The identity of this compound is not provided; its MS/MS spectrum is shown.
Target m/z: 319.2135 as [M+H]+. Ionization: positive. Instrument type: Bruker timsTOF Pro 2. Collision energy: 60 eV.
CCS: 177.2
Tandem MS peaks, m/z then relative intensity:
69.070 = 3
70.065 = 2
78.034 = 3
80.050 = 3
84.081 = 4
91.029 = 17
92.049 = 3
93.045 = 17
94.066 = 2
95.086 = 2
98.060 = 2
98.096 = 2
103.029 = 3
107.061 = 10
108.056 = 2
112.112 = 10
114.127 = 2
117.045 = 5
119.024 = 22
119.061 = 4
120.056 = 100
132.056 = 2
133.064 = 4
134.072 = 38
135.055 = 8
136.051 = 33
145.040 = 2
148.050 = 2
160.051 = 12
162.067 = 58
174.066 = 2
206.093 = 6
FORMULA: C17H26N4O2
GROUPS: aniline nitrogen, urea, pyridine, morpholine, long alkyl chain
SMILES: N1(C(=O)Nc2cccnc2N2CCOCC2)CCCCCCC1
